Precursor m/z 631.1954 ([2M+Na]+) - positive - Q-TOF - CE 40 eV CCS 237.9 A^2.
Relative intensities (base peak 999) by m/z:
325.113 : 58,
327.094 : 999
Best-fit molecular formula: C13H15F3N2O3
Elemental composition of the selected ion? C26H30F6N4NaO6+
